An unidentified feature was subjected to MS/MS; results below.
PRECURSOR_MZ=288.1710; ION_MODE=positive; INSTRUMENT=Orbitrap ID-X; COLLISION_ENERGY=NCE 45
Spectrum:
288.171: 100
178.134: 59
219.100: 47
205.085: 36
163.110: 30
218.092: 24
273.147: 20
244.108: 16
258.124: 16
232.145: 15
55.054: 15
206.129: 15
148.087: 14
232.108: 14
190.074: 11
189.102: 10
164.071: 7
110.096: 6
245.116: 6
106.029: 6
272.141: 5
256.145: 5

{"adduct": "[M+H]+", "formula": "C16H21N3O2", "smiles": "COc1ccc(-c2nnc3n2CCCCCC3)c(OC)c1"}
